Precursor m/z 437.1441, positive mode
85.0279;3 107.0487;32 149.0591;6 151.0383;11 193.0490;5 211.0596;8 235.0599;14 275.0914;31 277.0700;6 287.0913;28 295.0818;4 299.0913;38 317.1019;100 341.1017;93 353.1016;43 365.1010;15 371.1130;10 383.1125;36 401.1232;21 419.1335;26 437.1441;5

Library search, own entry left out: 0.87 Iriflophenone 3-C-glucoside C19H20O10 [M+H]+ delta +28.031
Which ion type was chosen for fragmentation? [M+H]+
What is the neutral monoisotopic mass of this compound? 436.1369
Neutral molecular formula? C21H24O10
State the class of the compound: Linear 1,3-diarylpropanoids
Molecular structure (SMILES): OC1C(c2c(O)cc(O)c(C(=O)CCc3ccc(O)cc3)c2O)OC(CO)C(O)C1O
Compound: Nothofagin
Taxa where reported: Aspalathus linearis
MS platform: Orbitrap ID-X
Which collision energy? 15% (normalized)
